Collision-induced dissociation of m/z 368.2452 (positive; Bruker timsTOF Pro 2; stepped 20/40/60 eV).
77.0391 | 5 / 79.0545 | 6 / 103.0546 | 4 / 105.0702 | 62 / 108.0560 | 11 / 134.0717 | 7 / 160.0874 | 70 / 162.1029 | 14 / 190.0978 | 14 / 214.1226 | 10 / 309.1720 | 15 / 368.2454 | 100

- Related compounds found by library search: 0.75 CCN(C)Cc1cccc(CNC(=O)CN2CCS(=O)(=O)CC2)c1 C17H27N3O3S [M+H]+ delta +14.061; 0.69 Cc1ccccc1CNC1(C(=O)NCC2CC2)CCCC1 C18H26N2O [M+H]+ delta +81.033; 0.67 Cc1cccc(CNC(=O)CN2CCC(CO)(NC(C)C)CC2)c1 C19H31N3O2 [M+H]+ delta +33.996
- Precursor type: [M+H]+
- What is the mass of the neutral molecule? 367.2372
- Which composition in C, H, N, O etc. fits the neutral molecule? C21H29N5O
- Major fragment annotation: 309.1720 C18H21N4O+, 190.0978 C10H12N3O+, 162.1029 C9H12N3+, 160.0874 C9H10N3+, 105.0702 C8H9+
- Which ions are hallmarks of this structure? 77.0391 = phenyl
- State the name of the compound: N-[(3-{[ethyl(methyl)amino]methyl}phenyl)methyl]-1-(pyrimidin-2-yl)piperidine-4-carboxamide
- Any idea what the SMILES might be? CCN(C)Cc1cccc(CNC(=O)C2CCN(c3ncccn3)CC2)c1
